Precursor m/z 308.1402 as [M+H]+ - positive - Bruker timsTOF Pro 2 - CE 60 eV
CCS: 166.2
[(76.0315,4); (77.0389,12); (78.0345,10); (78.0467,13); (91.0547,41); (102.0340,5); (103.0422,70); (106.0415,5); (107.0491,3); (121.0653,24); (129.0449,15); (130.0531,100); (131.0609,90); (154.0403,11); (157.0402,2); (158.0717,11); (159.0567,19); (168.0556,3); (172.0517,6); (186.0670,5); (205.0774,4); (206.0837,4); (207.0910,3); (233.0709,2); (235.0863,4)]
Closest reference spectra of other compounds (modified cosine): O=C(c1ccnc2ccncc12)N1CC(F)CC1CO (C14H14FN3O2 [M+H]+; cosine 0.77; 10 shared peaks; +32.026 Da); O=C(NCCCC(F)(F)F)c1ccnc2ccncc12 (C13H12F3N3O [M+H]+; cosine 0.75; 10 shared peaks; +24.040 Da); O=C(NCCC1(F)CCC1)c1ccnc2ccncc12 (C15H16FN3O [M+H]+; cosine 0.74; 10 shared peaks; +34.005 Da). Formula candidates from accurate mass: C11H22F4NO2P (+1.6 ppm), C18H17N3O2 (+2.8 ppm), C11H14FN9O (+7.8 ppm), C9H20F3N3O5 (-8.4 ppm); 31 CHNOPSFCl formulas within 10 ppm. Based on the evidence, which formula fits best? C18H17N3O2. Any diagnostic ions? 91.0547 = benzyl/tropylium; 77.0389 = phenyl. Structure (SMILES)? COc1cccc(CN(C)C(=O)c2ccnc3ccncc23)c1.
